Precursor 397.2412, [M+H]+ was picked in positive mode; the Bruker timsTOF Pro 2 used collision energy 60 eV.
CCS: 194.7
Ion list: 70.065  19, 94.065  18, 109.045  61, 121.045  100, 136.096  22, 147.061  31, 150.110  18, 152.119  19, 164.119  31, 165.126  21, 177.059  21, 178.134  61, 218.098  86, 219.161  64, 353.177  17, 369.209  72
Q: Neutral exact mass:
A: 396.2325
Q: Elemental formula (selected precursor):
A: C23H30FN4O+
Q: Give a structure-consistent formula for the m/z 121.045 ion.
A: C8H6F+
Q: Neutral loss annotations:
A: C2H4 (ethylene) to 369.209
Q: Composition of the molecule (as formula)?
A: C23H29FN4O
Q: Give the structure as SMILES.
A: Cc1cc(N2CCN(C(=O)C3(c4ccc(F)cc4)CCC3)CC2)nc(C(C)C)n1
